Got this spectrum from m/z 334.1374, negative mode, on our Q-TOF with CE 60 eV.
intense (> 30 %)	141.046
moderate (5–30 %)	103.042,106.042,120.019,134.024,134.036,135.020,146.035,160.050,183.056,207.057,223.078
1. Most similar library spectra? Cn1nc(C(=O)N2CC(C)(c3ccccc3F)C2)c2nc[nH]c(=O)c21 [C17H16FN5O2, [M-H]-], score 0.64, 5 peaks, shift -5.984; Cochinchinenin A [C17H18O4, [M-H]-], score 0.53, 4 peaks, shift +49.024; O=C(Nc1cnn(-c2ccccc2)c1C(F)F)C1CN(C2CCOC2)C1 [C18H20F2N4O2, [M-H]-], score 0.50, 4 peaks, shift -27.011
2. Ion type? [M-H]-
3. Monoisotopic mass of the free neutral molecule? 335.1445
4. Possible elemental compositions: C17H19F2N3O2 (+0.4 ppm), C10H19F2N9S (-1.6 ppm), C9H24ClF2N7S (-7.1 ppm); 44 CHNOPSFCl formulas within 10 ppm
5. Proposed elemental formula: C17H19F2N3O2
6. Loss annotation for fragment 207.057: C4H11F2NO
7. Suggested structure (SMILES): C1CC(C(=O)Nc2cnn(-c3ccccc3)c2C(F)F)OC1CC
